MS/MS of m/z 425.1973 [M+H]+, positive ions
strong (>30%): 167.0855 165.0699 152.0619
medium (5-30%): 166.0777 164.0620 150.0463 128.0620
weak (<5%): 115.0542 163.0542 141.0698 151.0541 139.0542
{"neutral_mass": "424.1899", "candidate_formulas": "C26H24N4O2 (+0.2 ppm), C19H34Cl2N2O4 (+1.1 ppm), C17H30ClFN4O5 (+2.7 ppm), C17H29F5O6 (+3.8 ppm), C20H34F2O3S2 (-4.1 ppm); 74 CHNOPSFCl formulas within 5 ppm", "formula": "C26H24N4O2", "smiles": "O=C(c1n[nH]c(=O)c2ccccc12)N1CCN(C(c2ccccc2)c2ccccc2)CC1", "instrument": "Orbitrap ID-X, MSn scans merged into one pseudo-MS2", "collision_energy": "stepped or merged NCE 15/20/40/60"}
